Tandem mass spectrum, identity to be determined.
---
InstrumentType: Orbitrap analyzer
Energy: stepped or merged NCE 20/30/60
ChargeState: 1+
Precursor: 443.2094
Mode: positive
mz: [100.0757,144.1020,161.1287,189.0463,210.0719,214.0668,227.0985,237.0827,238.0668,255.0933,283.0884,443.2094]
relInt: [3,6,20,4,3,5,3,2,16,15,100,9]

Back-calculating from [M+H]+, 443.2094 - 1.0073 yields a neutral mass of 442.2021 Da.
Within 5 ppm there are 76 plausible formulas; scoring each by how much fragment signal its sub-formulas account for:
C14H29F2N8O4P +0.9 ppm, 98%
C17H35ClN4O5S +1.0 ppm, 100%
C23H27FN4O4 +1.1 ppm, 100%
C16H35N4O6PS +1.4 ppm, 100%
Rather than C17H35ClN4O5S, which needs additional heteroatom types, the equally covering C23H27FN4O4 is selected (+1.1 ppm, RDBE 12).
Annotated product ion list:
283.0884 C16H12FN2O2+, loss of C7H16N2O2
255.0933 C15H12FN2O+, loss of C8H16N2O3
238.0668 C15H9FNO+, loss of C8H19N3O3
227.0985 C14H12FN2+, loss of C9H16N2O4
161.1287 C7H17N2O2+, loss of C16H11FN2O2
144.1020 C7H14NO2+, loss of C16H14FN3O2
Substructure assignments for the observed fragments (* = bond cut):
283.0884 *C(=O)c1c(C)[nH]c(C=C2C(=O)Nc3ccc(F)cc32)c1C
255.0933 *c1c(C)[nH]c(C=C2C(=O)Nc3ccc(F)cc32)c1C
161.1287 *NCC(O)CN1CCOCC1
144.1020 *CC(O)CN1CCOCC1
These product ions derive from Cc1[nH]c(C=C2C(=O)Nc3ccc(F)cc32)c(C)c1C(=O)NCC(O)CN1CCOCC1, molecular formula C23H27FN4O4.
